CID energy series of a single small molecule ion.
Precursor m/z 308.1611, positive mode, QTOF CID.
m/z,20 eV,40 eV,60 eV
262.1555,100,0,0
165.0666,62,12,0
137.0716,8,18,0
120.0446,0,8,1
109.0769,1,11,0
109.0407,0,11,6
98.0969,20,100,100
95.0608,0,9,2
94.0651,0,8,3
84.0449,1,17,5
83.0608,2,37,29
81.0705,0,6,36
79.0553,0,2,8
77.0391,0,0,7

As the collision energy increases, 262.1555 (C14H20N3O2+) gives way to 98.0969 (C6H12N+) as the dominant ion.
Q: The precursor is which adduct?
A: [M+H]+
Q: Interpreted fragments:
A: 262.1555 C14H20N3O2+, 165.0666 C8H9N2O2+, 137.0716 C7H9N2O+, 109.0769 C6H9N2+, 109.0407 C5H5N2O+, 98.0969 C6H12N+, 84.0449 C4H6NO+, 83.0608 C4H7N2+
Q: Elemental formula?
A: C15H21N3O4
Q: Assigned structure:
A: O=C(CCc1nc(C2CC2)no1)NC1(C(=O)O)CCCCC1
